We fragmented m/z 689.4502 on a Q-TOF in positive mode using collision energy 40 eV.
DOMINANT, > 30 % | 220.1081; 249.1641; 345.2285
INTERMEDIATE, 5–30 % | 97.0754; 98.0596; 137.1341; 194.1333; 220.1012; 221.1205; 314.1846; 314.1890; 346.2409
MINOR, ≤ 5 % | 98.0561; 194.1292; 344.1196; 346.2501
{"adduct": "[2M+H]+", "formula": "C19H28N4O2", "fragments": "345.2285 C19H29N4O2+, 314.1846 C18H24N3O2+, 220.1081 C11H14N3O2+, 98.0596 C5H8NO+, 97.0754 C5H9N2+", "smiles": "Cc1c(C2C(C(=O)NCCC3=CCCCC3)CC(=O)N2C)cnn1C"}
